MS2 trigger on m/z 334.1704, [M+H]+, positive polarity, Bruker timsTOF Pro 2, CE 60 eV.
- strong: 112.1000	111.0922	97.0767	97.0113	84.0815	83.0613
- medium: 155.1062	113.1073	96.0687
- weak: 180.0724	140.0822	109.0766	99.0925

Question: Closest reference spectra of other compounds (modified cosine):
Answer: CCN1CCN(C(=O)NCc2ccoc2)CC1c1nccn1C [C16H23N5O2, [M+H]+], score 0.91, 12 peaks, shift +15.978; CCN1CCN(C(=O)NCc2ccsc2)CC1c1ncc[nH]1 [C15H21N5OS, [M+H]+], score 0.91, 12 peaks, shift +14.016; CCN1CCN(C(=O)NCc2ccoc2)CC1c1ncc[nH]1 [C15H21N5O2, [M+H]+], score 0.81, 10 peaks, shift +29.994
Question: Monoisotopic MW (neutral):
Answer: 333.1623
Question: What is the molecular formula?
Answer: C16H23N5OS
Question: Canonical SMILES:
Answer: c1(C2CN(C(=O)NCc3ccsc3)CCN2CC)nccn1C
